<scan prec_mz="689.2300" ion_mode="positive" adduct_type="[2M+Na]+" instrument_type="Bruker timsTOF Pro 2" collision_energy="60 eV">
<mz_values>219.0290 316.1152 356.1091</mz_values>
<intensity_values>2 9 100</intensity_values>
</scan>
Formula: C18H20FNO2S
